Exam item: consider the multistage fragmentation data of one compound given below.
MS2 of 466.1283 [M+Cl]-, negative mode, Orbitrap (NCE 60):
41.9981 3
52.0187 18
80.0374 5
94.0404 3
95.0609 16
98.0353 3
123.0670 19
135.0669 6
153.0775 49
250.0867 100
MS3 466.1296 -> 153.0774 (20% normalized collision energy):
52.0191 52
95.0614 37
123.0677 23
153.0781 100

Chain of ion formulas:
C23H21ClN5O4- -(C17H12ClNO3)-> C6H9N4O-
1. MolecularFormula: C23H21N5O4
2. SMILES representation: c1(C#Cc2cccc(NC(=O)N3CCn4nnc(CO)c4C3)c2)cccc(C(=O)OC)c1
